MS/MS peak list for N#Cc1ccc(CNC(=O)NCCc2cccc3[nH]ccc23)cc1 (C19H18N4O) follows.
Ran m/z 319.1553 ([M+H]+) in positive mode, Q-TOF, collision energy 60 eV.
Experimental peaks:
(89.039 27.4), (115.054 45.9), (116.050 85.6), (117.057 34.0), (117.070 66.9), (127.055 32.4), (143.073 61.8), (144.081 100.0)
CCS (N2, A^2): 176.2
